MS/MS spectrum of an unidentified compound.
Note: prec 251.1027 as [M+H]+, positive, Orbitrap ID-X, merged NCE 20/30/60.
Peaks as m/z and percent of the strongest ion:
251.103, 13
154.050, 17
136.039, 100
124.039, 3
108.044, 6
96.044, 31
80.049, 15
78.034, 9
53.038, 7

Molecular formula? C12H14N2O4. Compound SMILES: COc1ncccc1C(=O)N1CCC(C(=O)O)C1.
